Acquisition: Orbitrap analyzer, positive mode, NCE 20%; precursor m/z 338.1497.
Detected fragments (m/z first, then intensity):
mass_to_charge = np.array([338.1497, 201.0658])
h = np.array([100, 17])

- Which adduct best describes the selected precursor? [M+H]+
- Best-fit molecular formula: C19H19N3O3
- Write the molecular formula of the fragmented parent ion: C19H20N3O3+
- Unsaturation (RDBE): 12
- Structure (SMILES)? CCOc1ccc(NC(=O)NCc2ccnc(-c3ccco3)c2)cc1
